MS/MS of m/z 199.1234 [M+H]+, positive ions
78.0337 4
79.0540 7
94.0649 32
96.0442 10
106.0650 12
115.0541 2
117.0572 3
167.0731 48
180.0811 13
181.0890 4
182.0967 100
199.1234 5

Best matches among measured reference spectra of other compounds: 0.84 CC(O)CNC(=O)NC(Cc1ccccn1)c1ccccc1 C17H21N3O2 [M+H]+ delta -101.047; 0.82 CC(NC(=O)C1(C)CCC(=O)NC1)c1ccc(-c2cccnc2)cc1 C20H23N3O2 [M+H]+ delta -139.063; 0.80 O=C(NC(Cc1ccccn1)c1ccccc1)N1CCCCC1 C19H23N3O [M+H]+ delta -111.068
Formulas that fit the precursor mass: C13H14N2 (+2.1 ppm), C10H15FN2O (-3.6 ppm)
Formula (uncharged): C13H14N2
Structure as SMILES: NC(Cc1ccccn1)c1ccccc1
Chemical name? Lanicemine
Instrument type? Orbitrap ID-X
Collision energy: merged NCE 15/20/60
